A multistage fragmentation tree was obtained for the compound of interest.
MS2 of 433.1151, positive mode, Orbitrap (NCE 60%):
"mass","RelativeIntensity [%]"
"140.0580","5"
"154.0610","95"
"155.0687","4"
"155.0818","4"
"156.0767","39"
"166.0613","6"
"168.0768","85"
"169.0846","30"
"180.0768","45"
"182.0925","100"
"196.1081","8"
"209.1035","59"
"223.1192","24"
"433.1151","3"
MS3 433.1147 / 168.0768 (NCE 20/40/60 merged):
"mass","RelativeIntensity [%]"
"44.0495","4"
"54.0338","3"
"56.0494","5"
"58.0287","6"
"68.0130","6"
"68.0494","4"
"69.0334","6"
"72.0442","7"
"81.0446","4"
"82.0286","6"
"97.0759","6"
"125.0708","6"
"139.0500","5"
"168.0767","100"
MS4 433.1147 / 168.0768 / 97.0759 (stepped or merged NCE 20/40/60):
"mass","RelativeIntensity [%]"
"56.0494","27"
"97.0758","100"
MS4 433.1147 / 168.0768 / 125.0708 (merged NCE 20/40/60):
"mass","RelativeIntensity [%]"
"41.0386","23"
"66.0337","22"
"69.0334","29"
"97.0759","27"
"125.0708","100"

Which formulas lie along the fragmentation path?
C17H20F3N4O4S+, minus C10H10F3NO2S gives C7H10N3O2+, minus C2HNO2 gives C5H9N2+
C17H20F3N4O4S+, minus C10H10F3NO2S gives C7H10N3O2+, minus CHNO gives C6H9N2O+
ADDUCT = [M+H]+
FORMULA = C17H19F3N4O4S
SMILES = C1CN(c2cc(OC)nc(OC)n2)CCN1S(=O)(=O)c1ccc(C(F)(F)F)cc1
